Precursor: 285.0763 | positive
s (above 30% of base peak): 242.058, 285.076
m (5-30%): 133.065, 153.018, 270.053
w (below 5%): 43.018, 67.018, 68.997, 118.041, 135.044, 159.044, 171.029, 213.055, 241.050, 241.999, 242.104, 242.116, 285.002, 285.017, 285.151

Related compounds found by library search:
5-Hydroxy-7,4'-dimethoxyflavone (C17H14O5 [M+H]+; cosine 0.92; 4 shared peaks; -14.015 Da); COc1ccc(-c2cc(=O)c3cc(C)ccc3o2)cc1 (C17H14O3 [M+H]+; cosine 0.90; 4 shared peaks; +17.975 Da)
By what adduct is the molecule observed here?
[M+H]+
Neutral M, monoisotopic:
284.0685
Proposed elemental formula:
C16H12O5
Identify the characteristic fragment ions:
153.018 = flavonoid A-ring RDA ion (1,3A+)
Q: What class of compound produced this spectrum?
Phenylpropanoids and polyketides > Flavonoids > O-methylated flavonoids
What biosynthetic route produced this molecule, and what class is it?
Shikimates and Phenylpropanoids; Flavonoids
Proposed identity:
acacetin
Report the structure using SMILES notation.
COc1ccc(-c2cc(=O)c3c(O)cc(O)cc3o2)cc1
Reported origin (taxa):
Ginkgo biloba, Carthamus tinctorius, Volkameria inermis, Salvia yosgadensis and others
MS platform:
Orbitrap ID-X
Which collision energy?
stepped or merged NCE 20/60
